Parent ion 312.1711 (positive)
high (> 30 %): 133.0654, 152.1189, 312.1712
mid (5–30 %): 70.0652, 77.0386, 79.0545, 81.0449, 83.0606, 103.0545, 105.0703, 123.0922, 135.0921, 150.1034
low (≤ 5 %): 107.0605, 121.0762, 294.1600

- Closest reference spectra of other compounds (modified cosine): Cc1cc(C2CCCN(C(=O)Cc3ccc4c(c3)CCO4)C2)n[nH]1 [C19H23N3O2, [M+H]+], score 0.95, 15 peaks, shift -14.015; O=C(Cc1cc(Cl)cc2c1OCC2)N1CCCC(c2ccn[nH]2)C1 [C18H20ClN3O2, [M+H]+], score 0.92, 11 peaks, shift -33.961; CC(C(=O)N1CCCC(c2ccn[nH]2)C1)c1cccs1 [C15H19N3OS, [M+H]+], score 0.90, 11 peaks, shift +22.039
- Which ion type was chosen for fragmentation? [M+H]+
- Exact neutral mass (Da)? 311.1634
- Formulas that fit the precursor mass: C11H21N9S (-0.8 ppm), C18H21N3O2 (+1.4 ppm), C15H25ClF3N (+3.4 ppm), C11H26FN5S2 (+7.9 ppm); 25 CHNOPSFCl formulas within 10 ppm
- Give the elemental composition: C18H21N3O2
- Exercise: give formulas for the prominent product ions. 152.1189 C8H14N3+; 133.0654 C9H9O+; 123.0922 C7H11N2+
- Are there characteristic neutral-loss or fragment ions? 77.0386 = phenyl
- Tentative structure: c1cc(C2CCCN(C(=O)Cc3ccc4c(c3)CCO4)C2)[nH]n1
- Which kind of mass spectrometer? Bruker timsTOF Pro 2
- Which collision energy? 20/40/60 eV combined
- CCS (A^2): 170.7
